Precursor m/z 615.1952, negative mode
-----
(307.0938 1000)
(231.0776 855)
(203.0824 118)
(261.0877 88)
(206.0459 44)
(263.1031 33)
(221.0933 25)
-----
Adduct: [2M-H]-
Neutral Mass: 308.1008
Formula: C14H16N2O6
Groups: carboxylic acid; amide; lactam; methoxy; benzene ring
Smiles: COCCN(CC(=O)O)C(=O)c1ccc2c(c1)NC(=O)CO2
Instrument: Bruker timsTOF Pro 2
Collision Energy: 40 eV
Ccs: 235.7
